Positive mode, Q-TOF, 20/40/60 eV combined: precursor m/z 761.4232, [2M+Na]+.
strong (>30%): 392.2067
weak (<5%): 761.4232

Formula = C20H27N5O2
Precursor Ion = C40H54N10NaO4+
Fragments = 392.2067 C20H27N5NaO2+
